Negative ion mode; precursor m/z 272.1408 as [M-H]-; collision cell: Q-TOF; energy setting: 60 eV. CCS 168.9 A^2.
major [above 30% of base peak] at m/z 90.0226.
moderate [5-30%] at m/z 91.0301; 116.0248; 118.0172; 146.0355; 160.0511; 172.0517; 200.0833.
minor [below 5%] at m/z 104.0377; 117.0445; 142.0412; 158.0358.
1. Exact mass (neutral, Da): 273.1477
2. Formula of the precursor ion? C15H18N3O2-
3. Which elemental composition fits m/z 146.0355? C7H4N3O-
4. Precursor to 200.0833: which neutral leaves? C4H8O
5. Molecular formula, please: C15H19N3O2
6. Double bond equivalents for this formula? 8
7. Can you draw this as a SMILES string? N#Cc1cc(C(=O)N2CCCC(OCC3CC3)C2)c[nH]1
